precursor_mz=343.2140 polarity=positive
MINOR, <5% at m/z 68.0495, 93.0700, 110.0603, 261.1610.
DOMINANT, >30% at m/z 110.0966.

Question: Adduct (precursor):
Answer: [M+H]+
Question: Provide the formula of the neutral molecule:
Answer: C19H26N4O2
Question: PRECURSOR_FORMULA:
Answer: C19H27N4O2+
Question: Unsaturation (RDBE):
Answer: 9
Question: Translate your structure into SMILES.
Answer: Cc1cnn(C2CC3CCC(C2)N3C(=O)CCc2c(C)noc2C)c1
Question: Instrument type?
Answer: Orbitrap ID-X
Question: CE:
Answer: NCE 45%
